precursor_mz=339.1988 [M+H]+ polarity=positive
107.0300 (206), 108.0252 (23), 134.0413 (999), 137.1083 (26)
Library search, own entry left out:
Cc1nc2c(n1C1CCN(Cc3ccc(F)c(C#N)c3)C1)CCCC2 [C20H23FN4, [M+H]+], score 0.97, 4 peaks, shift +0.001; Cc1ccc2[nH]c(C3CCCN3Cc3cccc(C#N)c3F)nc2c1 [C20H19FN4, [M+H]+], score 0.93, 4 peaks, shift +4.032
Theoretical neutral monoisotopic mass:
338.1907
Neutral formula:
C20H23FN4
Double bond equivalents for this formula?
11
List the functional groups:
tertiary amine, nitrile, benzene ring, pyrrolidine, imidazole, aryl fluoride
Give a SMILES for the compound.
Cc1nc2c(n1C1CCN(Cc3cc(C#N)ccc3F)C1)CCCC2
Instrument:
Bruker timsTOF Pro 2
Which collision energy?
60 eV
CCS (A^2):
179.6
